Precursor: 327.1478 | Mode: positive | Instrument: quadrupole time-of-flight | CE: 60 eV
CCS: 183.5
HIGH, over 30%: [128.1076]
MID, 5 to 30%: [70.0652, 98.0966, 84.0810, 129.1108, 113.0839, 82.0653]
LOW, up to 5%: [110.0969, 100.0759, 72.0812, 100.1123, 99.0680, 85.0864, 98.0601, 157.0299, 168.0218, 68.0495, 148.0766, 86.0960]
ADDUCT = [M+H]+
NEUTRAL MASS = 326.1397
PRECURSOR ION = C16H24ClN2O3+
FORMULA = C16H23ClN2O3
RDBE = 6
SMILES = COc1cc(Cl)c(C)cc1NC(=O)C(C)N1CCOC(C)C1
